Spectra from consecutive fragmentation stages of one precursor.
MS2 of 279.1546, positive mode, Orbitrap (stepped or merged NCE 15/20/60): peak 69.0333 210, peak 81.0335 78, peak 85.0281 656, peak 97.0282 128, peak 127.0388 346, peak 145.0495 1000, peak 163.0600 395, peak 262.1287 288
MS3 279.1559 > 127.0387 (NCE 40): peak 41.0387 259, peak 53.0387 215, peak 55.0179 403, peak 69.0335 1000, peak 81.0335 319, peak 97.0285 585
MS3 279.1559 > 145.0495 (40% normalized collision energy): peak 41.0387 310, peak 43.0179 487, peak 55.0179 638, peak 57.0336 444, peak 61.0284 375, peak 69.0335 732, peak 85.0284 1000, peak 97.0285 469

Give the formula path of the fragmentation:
C11H23N2O6+ -(C5H16N2O3)-> C6H7O3+
C11H23N2O6+ -(C5H14N2O2)-> C6H9O4+
{"adduct": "[M+NH4]+", "formula": "C11H19NO6", "class": "Organic oxygen compounds > Organooxygen compounds > Carbohydrates and carbohydrate conjugates", "smiles": "CC(C#N)C(C)OC1OC(CO)C(O)C(O)C1O"}
